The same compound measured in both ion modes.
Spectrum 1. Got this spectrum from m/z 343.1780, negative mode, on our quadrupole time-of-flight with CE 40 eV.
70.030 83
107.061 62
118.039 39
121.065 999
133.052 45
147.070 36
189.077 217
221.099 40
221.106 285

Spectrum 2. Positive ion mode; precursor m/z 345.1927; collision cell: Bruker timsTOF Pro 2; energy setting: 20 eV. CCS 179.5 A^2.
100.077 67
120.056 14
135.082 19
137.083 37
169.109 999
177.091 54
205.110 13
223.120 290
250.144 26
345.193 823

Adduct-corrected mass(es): 344.1853 from 343.1780 as [M-H]-, 344.1854 from 345.1927 as [M+H]+.
1. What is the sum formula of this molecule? C18H24N4O3
2. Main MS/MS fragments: from the [M-H]- precursor, 221.106 C10H13N4O2-; 189.077 C9H9N4O-; 121.065 C8H9O-; 107.061 C6H7N2-; 70.030 C3H4NO-
3. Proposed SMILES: COC1CC(c2ncn[nH]2)N(C(=O)CCOc2ccc(C)cc2C)C1
